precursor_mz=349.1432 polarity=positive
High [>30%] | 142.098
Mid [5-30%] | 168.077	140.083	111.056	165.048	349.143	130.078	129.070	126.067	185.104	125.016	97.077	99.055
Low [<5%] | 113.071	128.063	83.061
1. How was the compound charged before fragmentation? [M+H]+
2. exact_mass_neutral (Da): 348.1353
3. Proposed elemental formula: C17H21ClN4O2
4. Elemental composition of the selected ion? C17H22ClN4O2+
5. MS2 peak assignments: 168.077 C7H10N3O2+, 165.048 C10H10Cl+, 142.098 C6H12N3O+, 140.083 C6H10N3O+, 130.078 C10H10+, 129.070 C10H9+, 126.067 C5H8N3O+, 111.056 C5H7N2O+
6. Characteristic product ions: 125.016 = chlorobenzyl
7. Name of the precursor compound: 3-oxo-N-[(1r,3r)-3-(4-chlorophenyl)cyclobutyl]-octahydroimidazo[1,5-a]pyrazine-7-carboxamide
8. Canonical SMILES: O=C(NC1CC(c2ccc(Cl)cc2)C1)N1CCN2C(=O)NCC2C1
9. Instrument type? Bruker timsTOF Pro 2
10. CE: 20/40/60 eV combined
11. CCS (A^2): 187.7
